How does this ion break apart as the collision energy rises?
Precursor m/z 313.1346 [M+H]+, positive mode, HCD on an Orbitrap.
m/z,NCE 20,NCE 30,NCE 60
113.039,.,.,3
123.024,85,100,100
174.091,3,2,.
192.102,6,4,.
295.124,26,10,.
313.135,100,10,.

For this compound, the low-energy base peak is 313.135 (C18H18FN2O2+) and the high-energy base peak is 123.024 (C7H4FO+).
- Assigned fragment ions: 295.124 C18H16FN2O+; 123.024 C7H4FO+
- Proposed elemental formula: C18H17FN2O2
- SMILES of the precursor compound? O=C(NCC1CC(=O)N(c2ccccc2)C1)c1ccccc1F
